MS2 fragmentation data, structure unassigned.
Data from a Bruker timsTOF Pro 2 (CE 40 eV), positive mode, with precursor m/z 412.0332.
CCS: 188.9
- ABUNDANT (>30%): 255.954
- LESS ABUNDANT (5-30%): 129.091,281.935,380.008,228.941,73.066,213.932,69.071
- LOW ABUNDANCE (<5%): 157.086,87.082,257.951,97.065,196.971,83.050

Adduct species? [M+H]+. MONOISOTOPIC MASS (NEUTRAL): 411.0252. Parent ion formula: C16H19BrN3O3S+. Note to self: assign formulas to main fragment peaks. 380.008 C15H15BrN3O2S+, 281.935 C9H5BrN3OS+, 255.954 C8H7BrN3S+, 157.086 C8H13O3+, 129.091 C7H13O2+, 87.082 C5H11O+, 73.066 C4H9O+, 69.071 C5H9+. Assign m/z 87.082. C5H11O+. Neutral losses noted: CH4O (methanol) to 380.008. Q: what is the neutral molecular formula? C16H18BrN3O3S. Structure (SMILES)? COC(=O)CC(C)(C)CC(=O)Nc1nc(-c2ccc(Br)cn2)cs1.
